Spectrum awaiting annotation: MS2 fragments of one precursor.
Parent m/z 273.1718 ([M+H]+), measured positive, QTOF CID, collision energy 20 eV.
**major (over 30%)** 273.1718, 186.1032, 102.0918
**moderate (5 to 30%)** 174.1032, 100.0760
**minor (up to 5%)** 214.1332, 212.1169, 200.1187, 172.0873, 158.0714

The [M+H]+ assignment implies a neutral mass of 273.1718 - 1.0073 = 272.1645 Da.
Formula: C15H20N4O, +3.0 ppm, RDBE 8 (one of 11 candidates at 10 ppm).
My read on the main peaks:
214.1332 C13H16N3+, loss of C2H5NO
200.1187 C12H14N3+, loss of C3H7NO
186.1032 C11H12N3+, loss of C4H9NO
174.1032 C10H12N3+, loss of C5H9NO
158.0714 C9H8N3+, loss of C6H13NO
102.0918 C5H12NO+, loss of C10H9N3
100.0760 C5H10NO+, loss of C10H11N3
Correct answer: c1cccc2nc(N3CCCN(CCO)CC3)cnc12 with formula C15H20N4O
Other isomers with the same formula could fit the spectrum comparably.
